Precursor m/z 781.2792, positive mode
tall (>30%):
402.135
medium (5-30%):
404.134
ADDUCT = [2M+Na]+
FORMULA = C19H25NO5S
FRAGMENTS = 402.135 C19H25NNaO5S+
INSTRUMENT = Bruker timsTOF Pro 2
COLLISION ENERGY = 20 eV
CCS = 269.6
